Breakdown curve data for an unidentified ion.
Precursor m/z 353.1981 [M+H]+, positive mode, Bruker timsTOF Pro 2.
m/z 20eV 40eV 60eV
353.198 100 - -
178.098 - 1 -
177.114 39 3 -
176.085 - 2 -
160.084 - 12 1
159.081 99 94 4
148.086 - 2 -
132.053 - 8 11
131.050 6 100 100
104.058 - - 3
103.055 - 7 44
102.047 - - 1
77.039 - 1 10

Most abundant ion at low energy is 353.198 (C20H25N4O2+); at high energy it is 131.050 (C9H7O+).
1. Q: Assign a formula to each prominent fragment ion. 177.114 C9H13N4+, 159.081 C11H11O+, 131.050 C9H7O+, 103.055 C8H7+
2. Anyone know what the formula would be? C20H24N4O2
3. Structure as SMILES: C1CC(c2ccc(C(=O)N3CCCC(c4n[nH]cc4C(N)=O)C3)cc2)C1
